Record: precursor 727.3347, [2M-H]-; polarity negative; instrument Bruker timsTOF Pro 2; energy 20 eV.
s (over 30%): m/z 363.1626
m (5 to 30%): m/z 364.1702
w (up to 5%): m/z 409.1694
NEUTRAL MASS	364.1699
FORMULA	C21H21FN4O
